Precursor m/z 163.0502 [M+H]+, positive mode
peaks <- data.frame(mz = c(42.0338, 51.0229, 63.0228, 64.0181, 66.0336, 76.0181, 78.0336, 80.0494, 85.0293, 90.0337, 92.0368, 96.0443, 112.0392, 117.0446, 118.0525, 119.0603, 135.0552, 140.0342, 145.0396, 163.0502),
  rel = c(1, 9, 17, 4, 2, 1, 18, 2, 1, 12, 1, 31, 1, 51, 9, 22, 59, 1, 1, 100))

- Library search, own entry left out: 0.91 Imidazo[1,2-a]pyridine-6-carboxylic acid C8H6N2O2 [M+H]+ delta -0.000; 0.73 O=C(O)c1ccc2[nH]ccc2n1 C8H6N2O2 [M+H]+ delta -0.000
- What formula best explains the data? C8H6N2O2
- What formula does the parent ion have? C8H7N2O2+
- Tentative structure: OC(=O)c1ccn2ccnc2c1
- Which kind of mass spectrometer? Orbitrap ID-X, MSn scans merged into one pseudo-MS2
- Collision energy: NCE 20/30/40/45/60 merged
